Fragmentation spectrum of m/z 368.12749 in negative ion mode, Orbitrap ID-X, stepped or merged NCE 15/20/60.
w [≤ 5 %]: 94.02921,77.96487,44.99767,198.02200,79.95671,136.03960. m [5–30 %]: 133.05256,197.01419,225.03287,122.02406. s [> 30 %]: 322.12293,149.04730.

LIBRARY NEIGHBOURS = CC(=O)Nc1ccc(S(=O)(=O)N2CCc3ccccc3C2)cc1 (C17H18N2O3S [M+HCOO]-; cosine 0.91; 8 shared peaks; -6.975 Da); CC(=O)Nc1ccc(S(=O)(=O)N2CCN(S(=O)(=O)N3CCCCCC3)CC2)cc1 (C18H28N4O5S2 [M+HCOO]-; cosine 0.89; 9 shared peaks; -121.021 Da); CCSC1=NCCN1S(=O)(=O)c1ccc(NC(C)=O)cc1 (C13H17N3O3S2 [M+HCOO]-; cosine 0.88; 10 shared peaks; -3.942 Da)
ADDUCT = [M+HCOO]-
NEUTRAL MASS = 323.1304
FORMULA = C15H21N3O3S
FRAGMENTS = 225.03287 C9H9N2O3S-, 197.01419 C8H7NO3S-, 133.05256 C8H7NO-
SMILES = CC(=O)Nc1ccc(S(=O)(=O)N2CC(N3CCCC3)C2)cc1
